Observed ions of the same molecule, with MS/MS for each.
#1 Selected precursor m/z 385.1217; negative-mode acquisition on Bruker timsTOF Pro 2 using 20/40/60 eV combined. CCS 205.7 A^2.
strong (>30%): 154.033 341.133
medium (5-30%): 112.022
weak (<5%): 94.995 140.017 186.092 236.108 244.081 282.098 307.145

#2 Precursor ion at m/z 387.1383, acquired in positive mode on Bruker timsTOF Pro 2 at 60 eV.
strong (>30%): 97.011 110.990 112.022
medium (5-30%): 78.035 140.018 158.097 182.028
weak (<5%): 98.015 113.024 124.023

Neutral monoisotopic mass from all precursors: 386.1290 from 385.1217 as [M-H]-; 386.1310 from 387.1383 as [M+H]+.
Question: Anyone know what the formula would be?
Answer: C20H22N2O4S
Question: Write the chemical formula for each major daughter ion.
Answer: from the [M+H]+ precursor, 182.028 C8H8NO2S+, 112.022 C5H6NS+, 110.990 C5H3OS+, 97.011 C5H5S+, 78.035 C5H4N+
Question: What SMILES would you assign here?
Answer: CC(=O)NCc1ccc(C(=O)N2CCC(C(=O)O)(c3ccccc3)CC2)s1
Question: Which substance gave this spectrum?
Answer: 1-[5-(acetamidomethyl)thiophene-2-carbonyl]-4-phenylpiperidine-4-carboxylic acid
